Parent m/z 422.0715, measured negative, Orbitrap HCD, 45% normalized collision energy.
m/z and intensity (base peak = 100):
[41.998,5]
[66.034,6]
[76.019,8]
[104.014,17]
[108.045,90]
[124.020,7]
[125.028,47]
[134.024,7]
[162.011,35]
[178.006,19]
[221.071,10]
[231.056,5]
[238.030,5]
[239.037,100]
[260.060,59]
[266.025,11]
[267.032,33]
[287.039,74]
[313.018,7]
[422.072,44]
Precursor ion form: [M-H]-
Identify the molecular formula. C22H15ClFN3O3
Annotate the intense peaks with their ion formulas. 287.039 C15H9ClFN2O-; 239.037 C14H8ClN2-; 108.045 C6H6NO-
The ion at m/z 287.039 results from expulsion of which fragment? C7H5NO2
Structurally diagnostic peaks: 41.998 = cyanate
Annotation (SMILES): c1cc(Oc2ccnc3cc(Cl)ccc23)c(F)cc1NC(=O)c1ccc(C)[nH]c1=O
